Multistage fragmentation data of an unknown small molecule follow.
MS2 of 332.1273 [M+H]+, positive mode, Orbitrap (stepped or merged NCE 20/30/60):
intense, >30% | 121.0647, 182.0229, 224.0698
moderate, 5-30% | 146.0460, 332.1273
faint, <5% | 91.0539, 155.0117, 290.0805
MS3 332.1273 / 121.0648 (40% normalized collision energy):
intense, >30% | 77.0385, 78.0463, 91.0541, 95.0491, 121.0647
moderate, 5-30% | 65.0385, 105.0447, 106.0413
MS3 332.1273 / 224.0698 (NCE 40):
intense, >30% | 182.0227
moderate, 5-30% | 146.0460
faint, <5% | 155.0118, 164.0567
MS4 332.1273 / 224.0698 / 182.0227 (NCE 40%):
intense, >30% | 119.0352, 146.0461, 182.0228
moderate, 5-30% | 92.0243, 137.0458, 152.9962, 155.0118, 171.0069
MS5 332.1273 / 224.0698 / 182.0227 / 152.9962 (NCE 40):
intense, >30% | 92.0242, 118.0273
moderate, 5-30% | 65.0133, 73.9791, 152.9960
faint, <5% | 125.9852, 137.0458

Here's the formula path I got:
C16H19ClN5O+, minus C8H10ClN5 gives C8H9O+
C16H19ClN5O+, minus C7H8O gives C9H11ClN5+, minus C3H6 gives C6H5ClN5+, minus CH3N gives C5H2ClN4+
Neutral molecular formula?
C16H18ClN5O
Identify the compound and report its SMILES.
COc1ccc(CNc2nc(Cl)nc3c2ncn3C(C)C)cc1
